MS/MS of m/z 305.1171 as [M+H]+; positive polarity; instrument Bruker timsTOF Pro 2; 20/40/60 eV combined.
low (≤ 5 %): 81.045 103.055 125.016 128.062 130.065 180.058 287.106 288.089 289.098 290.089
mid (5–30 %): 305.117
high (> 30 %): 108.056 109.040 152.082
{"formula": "C15H17ClN4O", "smiles": "Cc1cc(C(=O)N2CCNC(c3cccc(Cl)c3)C2)[nH]n1"}
